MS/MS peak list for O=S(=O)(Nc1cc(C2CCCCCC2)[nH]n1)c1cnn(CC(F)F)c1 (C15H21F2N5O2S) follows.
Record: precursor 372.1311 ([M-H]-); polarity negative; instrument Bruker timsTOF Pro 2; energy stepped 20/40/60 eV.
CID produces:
91.0294 46 <C5H3N2->
111.0358 34 <C5H4FN2->
131.0428 645 <C5H5F2N2->
195.0048 590 <C5H5F2N2O2S->
372.1318 1000 <C15H20F2N5O2S->
Collision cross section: 200.5
